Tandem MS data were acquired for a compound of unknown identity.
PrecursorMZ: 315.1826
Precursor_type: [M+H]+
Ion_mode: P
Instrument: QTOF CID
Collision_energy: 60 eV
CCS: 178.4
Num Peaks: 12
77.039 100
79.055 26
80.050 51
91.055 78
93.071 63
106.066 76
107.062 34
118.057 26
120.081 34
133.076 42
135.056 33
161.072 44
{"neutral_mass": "314.1743", "precursor_ion": "C17H23N4O2+", "fragments": "161.072 C9H9N2O+; 133.076 C8H9N2+; 120.081 C8H10N+; 107.062 C6H7N2+; 106.066 C7H8N+; 93.071 C7H9+; 91.055 C7H7+; 77.039 C6H5+", "diagnostic_ions": "91.055 = benzyl/tropylium, 77.039 = phenyl", "formula": "C17H22N4O2", "rdbe": "9", "groups": "amide; alcohol; secondary amine; benzene ring; piperidine; pyrazole", "smiles": "O=C(NCc1ccccc1CO)c1cn[nH]c1C1CCCCN1"}
